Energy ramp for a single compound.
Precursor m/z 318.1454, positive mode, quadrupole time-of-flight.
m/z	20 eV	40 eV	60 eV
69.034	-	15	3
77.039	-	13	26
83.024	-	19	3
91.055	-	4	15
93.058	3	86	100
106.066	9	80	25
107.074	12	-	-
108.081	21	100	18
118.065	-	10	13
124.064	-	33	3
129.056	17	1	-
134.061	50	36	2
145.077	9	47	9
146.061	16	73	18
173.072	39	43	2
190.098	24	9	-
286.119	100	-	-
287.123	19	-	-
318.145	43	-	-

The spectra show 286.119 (C15H16N3O3+) as the strongest signal at low energy, with 93.058 (C6H7N+) taking its place at high energy.
{"adduct": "[M+H]+", "fragments": "286.119 C15H16N3O3+; 190.098 C10H12N3O+; 146.061 C9H8NO+; 134.061 C8H8NO+; 124.064 C6H8N2O+; 118.065 C8H8N+; 108.081 C7H10N+; 107.074 C7H9N+", "formula": "C16H19N3O4", "smiles": "C(C)(CC(=O)OC)c1nc(CC(=O)N(C)c2ccccc2)no1"}
